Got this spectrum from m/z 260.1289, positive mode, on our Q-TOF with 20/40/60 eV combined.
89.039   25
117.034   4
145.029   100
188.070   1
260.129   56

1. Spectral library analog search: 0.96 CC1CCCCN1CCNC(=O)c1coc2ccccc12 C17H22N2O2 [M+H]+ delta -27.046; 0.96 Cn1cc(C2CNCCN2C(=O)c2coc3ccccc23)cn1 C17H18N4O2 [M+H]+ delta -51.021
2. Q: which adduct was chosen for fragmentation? [M+H-H2O]+
3. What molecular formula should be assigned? C15H19NO4
4. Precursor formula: C15H18NO3+
5. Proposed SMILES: CN(CC(C)(CO)CO)C(=O)c1coc2ccccc12
